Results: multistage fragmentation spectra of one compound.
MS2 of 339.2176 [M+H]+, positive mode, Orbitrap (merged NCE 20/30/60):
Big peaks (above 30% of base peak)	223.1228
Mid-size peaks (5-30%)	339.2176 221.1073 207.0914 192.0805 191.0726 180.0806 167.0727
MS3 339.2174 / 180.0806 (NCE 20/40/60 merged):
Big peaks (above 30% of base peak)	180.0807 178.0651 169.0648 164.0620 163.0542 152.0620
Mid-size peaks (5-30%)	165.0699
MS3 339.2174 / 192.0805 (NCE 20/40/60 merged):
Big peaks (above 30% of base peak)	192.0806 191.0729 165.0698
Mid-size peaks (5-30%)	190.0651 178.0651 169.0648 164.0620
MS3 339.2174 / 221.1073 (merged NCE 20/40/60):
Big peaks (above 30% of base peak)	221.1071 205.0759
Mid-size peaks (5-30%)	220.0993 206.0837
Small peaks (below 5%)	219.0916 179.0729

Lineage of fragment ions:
C20H27N4O+, minus C7H17N3O gives C13H10N+
C20H27N4O+, minus C6H17N3O gives C14H10N+
C20H27N4O+, minus C5H14N2O gives C15H13N2+
1. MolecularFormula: C20H26N4O
2. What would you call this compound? Lisuride
3. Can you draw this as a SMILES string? CCN(CC)C(=O)NC1C=C2c3cccc4[nH]cc(c34)CC2N(C)C1
